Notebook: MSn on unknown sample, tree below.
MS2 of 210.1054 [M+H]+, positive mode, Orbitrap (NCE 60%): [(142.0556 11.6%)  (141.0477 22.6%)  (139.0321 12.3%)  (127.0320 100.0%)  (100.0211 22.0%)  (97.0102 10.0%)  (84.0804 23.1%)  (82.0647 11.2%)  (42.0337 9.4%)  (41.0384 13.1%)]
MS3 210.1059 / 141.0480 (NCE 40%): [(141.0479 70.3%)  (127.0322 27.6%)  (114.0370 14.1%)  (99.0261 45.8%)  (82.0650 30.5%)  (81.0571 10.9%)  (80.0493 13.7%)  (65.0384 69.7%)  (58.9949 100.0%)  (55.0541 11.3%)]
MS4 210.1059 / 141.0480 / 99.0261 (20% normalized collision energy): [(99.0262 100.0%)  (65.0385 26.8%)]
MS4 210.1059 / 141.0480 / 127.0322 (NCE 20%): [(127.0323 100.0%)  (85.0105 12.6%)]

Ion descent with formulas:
C10H16N3S+, minus C4H7N gives C6H9N2S+, minus CH2N2 gives C5H7S+
C10H16N3S+, minus C4H7N gives C6H9N2S+, minus CH2 gives C5H7N2S+
FORMULA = C10H15N3S
CLASS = Organoheterocyclic compounds > Azepines
SMILES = C=CCN1CCc2nc(N)sc2CC1
NAME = Talipexole
